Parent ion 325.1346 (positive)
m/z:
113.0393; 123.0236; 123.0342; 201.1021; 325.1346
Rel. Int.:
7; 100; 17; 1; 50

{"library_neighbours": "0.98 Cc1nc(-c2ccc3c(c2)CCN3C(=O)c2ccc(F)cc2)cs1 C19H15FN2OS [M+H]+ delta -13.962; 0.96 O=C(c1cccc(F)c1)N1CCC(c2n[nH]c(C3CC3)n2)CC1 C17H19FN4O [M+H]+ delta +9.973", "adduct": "[M+H]+", "formula": "C19H17FN2O2", "fragments": "123.0236 C7H4FO+", "smiles": "C1CC(c2nc3ccccc3o2)CCN1C(=O)c1ccc(F)cc1", "name": "2-[1-(4-fluorobenzoyl)piperidin-4-yl]-1,3-benzoxazole", "instrument": "Orbitrap ID-X", "collision_energy": "stepped or merged NCE 20/30/60"}
